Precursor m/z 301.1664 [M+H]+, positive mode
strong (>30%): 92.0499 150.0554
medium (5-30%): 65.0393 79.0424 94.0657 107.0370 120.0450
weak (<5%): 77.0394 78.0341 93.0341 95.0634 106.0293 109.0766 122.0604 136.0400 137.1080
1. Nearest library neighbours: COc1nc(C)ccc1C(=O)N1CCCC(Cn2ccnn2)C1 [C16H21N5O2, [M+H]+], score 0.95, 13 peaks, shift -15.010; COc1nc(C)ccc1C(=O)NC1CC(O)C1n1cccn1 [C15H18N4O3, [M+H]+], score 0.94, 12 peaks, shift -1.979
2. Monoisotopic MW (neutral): 300.1586
3. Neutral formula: C16H20N4O2
4. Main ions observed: 150.0554 C8H8NO2+, 120.0450 C7H6NO+, 94.0657 C6H8N+, 92.0499 C6H6N+, 65.0393 C5H5+
5. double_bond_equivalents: 9
6. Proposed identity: 3-[3-(1H-imidazol-2-yl)piperidine-1-carbonyl]-2-methoxy-6-methylpyridine
7. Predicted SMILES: COc1nc(C)ccc1C(=O)N1CCCC(c2ncc[nH]2)C1
8. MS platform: Bruker timsTOF Pro 2
9. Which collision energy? 60 eV
10. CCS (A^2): 171.3
